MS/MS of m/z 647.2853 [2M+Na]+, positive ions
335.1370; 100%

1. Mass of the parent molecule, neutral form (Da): 312.1474
2. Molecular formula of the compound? C18H20N2O3
3. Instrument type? Bruker timsTOF Pro 2
4. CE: 20 eV
5. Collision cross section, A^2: 253.6
